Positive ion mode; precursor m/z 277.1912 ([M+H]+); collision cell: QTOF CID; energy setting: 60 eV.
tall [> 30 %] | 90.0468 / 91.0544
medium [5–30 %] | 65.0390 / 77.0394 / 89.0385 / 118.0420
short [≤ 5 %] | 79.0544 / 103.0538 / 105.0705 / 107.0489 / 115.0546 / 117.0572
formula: C16H24N2O2
groups: amide; tertiary amine; benzene ring
smiles: C1C(C)COCCN1C(=O)c1ccc(CN(C)C)cc1
